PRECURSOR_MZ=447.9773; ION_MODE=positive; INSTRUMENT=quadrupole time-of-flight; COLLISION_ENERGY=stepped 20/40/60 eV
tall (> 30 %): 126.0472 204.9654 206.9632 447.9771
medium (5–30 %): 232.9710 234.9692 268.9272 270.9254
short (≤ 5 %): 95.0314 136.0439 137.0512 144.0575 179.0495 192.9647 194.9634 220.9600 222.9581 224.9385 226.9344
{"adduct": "[M+H]+", "formula": "C18H11BrFN3O3S", "groups": "aniline nitrogen; sulfonamide; benzene ring; aryl fluoride; aryl bromide", "smiles": "c1(-c2ccc(F)cc2)nnc(NS(=O)(=O)c2ccc3cc(Br)ccc3c2)o1"}
